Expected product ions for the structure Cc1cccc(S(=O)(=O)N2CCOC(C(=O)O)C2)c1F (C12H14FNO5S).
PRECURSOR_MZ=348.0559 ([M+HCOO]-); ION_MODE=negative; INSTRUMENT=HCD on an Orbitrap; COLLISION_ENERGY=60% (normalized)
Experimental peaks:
43.0185 1.00 "C2H3O-"
41.0028 0.85 "C2HO-"
44.9979 0.12 "CHO2-"
